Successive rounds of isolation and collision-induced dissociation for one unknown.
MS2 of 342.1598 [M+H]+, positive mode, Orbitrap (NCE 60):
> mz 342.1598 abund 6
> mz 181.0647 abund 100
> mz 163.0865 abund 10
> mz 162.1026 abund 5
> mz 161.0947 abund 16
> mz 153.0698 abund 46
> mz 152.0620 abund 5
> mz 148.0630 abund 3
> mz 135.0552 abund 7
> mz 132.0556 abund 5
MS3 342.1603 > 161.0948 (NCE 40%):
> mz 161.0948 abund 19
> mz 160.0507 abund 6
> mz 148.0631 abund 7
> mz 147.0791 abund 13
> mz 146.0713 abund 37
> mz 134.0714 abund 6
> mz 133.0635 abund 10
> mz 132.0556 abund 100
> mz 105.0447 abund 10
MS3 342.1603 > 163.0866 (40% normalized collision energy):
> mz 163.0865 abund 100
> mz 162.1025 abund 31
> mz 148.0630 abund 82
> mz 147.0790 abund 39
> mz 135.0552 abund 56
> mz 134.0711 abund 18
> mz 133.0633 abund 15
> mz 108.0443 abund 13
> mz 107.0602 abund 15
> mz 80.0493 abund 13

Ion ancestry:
C22H20N3O+ -(C13H9O)-> C9H11N3+
Question: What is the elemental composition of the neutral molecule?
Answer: C22H19N3O
Question: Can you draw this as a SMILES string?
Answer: C(C)n1cnc2cc(NC(=O)c3ccccc3-c3ccccc3)ccc21
Question: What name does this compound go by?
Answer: N-(1-ethylbenzimidazol-5-yl)-2-phenylbenzamide
